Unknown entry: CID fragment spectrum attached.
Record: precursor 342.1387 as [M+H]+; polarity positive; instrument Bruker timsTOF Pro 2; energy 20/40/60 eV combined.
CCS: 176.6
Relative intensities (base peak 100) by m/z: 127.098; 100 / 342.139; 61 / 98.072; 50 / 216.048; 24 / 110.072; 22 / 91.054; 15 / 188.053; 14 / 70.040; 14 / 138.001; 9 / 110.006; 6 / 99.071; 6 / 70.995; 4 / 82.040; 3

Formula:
C17H19N5OS
Substructure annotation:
amide; benzene ring; thiazole
Can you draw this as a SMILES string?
C(NC(=O)Cc1csc(Cc2ccccc2)n1)c1nncn1CC
